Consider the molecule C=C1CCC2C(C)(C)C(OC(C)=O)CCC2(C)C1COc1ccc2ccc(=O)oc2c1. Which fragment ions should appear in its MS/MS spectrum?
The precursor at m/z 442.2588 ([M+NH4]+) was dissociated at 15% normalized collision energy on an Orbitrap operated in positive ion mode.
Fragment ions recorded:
163.039 | 3 "C9H7O3+"; 203.179 | 7 "C15H23+"; 365.211 | 100 "C24H29O3+"
